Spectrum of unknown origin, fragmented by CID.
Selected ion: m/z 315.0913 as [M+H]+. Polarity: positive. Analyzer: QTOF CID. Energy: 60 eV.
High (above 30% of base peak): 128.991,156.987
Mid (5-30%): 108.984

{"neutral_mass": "314.0833", "precursor_ion": "C14H17ClFN2O3+", "fragments": "156.987 C7H3ClFO+, 128.991 C6H3ClF+, 108.984 C6H2Cl+", "formula": "C14H16ClFN2O3", "rdbe": "7", "smiles": "CC(C(=O)O)N1CCN(C(=O)c2c(F)cccc2Cl)CC1"}
